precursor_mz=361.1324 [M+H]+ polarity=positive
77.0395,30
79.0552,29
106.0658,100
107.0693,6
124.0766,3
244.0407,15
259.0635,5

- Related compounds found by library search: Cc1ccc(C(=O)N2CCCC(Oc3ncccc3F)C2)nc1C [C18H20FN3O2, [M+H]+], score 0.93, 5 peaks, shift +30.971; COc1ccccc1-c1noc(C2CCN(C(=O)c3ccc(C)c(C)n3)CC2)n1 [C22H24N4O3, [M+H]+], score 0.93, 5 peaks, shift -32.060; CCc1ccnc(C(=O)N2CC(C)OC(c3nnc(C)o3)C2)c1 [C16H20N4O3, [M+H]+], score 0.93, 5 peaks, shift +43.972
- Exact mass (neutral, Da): 360.1241
- Formulas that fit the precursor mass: C19H21ClN2O3 (+2.9 ppm), C13H16N10OS (+6.1 ppm), C14H19ClF2N6O (-7.1 ppm), C15H22F5O2P (-7.3 ppm), C12H26ClN2O6P (+9.5 ppm); 100 CHNOPSFCl formulas within 10 ppm
- Best-fit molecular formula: C19H21ClN2O3
- Key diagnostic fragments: 77.0395 = phenyl
- What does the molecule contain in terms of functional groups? amide, benzene ring, pyridine, aryl chloride
- Proposed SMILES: CCc1ccnc(C(=O)Nc2cc(Cl)ccc2OCC2CCCO2)c1
- Compound: N-{5-chloro-2-[(oxolan-2-yl)methoxy]phenyl}-4-ethylpyridine-2-carboxamide
- Instrument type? Bruker timsTOF Pro 2
- Which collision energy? 60 eV
- Collision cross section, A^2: 181.2
